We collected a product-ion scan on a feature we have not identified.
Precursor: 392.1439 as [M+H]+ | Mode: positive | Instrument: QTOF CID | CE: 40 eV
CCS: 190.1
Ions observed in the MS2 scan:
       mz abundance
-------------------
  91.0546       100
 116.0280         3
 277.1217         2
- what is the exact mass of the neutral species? 391.1354
- Determine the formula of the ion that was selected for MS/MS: C22H22N3O2S+
- Major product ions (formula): 116.0280 C3H6N3S+, 91.0546 C7H7+
- Anything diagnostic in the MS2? 91.0546 = benzyl/tropylium
- What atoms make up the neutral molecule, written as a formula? C22H21N3O2S
- What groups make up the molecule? thioether, benzene ring
- SMILES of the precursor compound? Cc1cc2oc(=O)cc(CSc3nnc(C)n3Cc3ccccc3)c2cc1C
